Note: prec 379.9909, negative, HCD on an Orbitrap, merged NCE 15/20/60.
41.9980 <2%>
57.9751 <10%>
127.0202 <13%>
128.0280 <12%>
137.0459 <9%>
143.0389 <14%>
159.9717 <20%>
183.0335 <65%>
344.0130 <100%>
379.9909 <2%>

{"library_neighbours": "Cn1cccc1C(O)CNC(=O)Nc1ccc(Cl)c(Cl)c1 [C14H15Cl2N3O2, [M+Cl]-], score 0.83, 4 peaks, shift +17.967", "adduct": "[M+Cl]-", "candidate_formulas": "C13H10F2NO6P (+0.3 ppm), C10H15Cl2FN3O3P (+0.8 ppm), C12H13Cl2N5OS (-0.8 ppm), C8H13F5NO4PS (-2.3 ppm), C16H9F2N3S2 (+2.6 ppm); 52 CHNOPSFCl formulas within 5 ppm", "formula": "C12H13Cl2N5OS", "fragments": "344.0130 C12H12Cl2N5OS-; 57.9751 CNS-", "neutral_losses": "ClH (hydrogen chloride) to 344.0130", "name": "2-[(4-amino-5-ethyl-4H-1,2,4-triazol-3-yl)sulfanyl]-N-(3,5-dichlorophenyl)acetamide", "smiles": "C(=O)(CSc1nnc(CC)n1N)Nc1cc(Cl)cc(Cl)c1"}
